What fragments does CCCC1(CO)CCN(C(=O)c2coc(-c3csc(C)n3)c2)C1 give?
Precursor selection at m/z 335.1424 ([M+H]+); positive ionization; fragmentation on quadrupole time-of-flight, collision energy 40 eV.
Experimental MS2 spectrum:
mz I(rel) annotation
94.995 41
122.991 26
136.022 216 C7H6NS+
164.017 427 C8H6NOS+
192.012 1000 C9H6NO2S+
Ion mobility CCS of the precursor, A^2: 184.8
